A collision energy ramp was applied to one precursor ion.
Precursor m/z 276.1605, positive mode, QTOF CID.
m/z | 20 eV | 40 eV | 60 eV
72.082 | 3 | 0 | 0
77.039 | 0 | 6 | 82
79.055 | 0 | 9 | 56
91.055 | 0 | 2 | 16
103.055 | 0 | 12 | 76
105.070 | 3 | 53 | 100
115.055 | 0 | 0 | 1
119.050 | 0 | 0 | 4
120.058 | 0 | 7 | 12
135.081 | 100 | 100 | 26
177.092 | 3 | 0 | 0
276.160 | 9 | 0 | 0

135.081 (C9H11O+) rules the low-energy spectrum, and 105.070 (C8H9+) rules the high-energy one.
1. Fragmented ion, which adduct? [M+H-NH3]+
2. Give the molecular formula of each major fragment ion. 135.081 C9H11O+; 120.058 C8H8O+; 105.070 C8H9+; 103.055 C8H7+; 91.055 C7H7+; 79.055 C6H7+; 77.039 C6H5+
3. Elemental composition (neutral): C16H24N2O3
4. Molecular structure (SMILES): c1(OC)ccccc1C(C)CC(=O)N(CC(N)=O)C(C)C
